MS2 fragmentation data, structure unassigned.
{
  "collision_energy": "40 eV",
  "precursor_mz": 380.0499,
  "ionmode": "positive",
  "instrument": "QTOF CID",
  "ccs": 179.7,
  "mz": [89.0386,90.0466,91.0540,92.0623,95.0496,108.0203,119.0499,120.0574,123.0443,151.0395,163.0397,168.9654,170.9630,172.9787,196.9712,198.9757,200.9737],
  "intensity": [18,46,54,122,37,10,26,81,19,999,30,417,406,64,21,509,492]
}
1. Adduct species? [M+H]+
2. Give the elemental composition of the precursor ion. C17H19BrNO4+
3. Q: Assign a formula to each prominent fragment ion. 198.9757 C8H8BrO+; 168.9654 C7H6Br+; 151.0395 C8H7O3+
4. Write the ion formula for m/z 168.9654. C7H6Br+
5. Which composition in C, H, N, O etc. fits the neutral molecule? C17H18BrNO4
6. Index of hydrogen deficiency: 9
7. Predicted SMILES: COc1ccc(C(=O)N(C)Cc2cc(Br)ccc2OC)c(O)c1
8. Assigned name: N-[(5-bromo-2-methoxyphenyl)methyl]-2-hydroxy-4-methoxy-N-methylbenzamide
